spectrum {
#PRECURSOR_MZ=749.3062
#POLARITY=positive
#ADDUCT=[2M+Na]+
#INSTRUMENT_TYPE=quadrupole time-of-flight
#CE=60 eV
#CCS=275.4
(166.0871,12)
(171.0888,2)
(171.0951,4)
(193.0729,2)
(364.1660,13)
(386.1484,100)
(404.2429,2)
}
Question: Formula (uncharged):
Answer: C21H21N3O3
Question: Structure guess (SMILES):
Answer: O=C(CN1C(=O)C2CCCCC2C1=O)Nc1ccc(-c2ccccc2)cn1
